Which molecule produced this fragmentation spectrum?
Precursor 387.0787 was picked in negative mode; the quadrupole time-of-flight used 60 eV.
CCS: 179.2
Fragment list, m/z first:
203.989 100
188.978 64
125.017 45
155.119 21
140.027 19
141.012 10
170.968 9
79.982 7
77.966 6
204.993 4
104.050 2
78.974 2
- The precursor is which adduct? [M-H]-
- What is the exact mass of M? 388.0860
- Proposed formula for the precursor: C16H20ClN2O5S-
- Base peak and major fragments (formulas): 203.989 C7H7ClNO2S-, 188.978 C7H6ClO2S-, 125.017 C7H6Cl-
- Which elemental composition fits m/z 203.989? C7H7ClNO2S-
- What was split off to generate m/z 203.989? C9H13NO3
- Proposed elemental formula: C16H21ClN2O5S
- What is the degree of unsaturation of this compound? 7
- Present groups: carboxylic acid; amide; sulfonamide; benzene ring; aryl chloride
- Report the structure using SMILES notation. Cc1c(C(=O)O)cc(Cl)cc1S(=O)(=O)N1CCCC(CC(N)=O)CC1
